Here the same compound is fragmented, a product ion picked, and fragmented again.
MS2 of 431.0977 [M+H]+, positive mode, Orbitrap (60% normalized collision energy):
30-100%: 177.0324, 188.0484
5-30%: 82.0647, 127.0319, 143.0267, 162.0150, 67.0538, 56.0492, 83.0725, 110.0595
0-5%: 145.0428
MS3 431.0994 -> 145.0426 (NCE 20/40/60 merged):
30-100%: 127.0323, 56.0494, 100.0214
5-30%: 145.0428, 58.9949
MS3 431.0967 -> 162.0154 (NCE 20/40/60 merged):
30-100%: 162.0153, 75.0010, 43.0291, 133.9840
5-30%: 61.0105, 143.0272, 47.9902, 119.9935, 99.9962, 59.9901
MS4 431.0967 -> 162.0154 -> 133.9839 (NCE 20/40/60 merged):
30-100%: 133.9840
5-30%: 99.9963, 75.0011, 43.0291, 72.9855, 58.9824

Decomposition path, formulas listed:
C15H23N6O3S3+ -(C10H14N4O2S2)-> C5H9N2OS+
C15H23N6O3S3+ -(C11H15N3O3S)-> C4H8N3S2+ -(C2H4)-> C2H4N3S2+
formula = C15H22N6O3S3
smiles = CCSc1nnc(NC(=O)C2CCN(S(=O)(=O)c3cn(CC)cn3)CC2)s1
name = 1-[(1-ETHYL-1H-IMIDAZOL-4-YL)SULFONYL]-N-[5-(ETHYLSULFANYL)-1,3,4-THIADIAZOL-2-YL]PIPERIDINE-4-CARBOXAMIDE
